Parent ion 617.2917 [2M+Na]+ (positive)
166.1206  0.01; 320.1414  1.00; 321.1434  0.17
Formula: C14H23N3O2S
Groups: methoxy; urea; thiazole
Smiles: COC1(C)CCCN(C(=O)NCCc2nccs2)CC1
Instrument: Bruker timsTOF Pro 2
Collision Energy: stepped 20/40/60 eV
Ccs: 244.4
